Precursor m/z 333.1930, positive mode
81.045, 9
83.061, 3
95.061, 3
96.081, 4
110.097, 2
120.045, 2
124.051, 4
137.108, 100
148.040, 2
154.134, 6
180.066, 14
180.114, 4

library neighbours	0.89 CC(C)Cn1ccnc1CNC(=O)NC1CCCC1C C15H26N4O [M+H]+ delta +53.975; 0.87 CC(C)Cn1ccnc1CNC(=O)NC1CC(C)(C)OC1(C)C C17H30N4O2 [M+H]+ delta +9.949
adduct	[M+H]+
neutral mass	332.1848
candidate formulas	C17H24N4O3 (+2.7 ppm), C17H32O2S2 (+4.1 ppm), C11H26F2N4O5 (-4.2 ppm); 24 CHNOPSFCl formulas within 10 ppm
formula	C17H24N4O3
smiles	COC(=O)c1c(C)[nH]c(C(=O)NCc2nccn2CC(C)C)c1C
instrument	Bruker timsTOF Pro 2
collision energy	40 eV
ccs	186.9
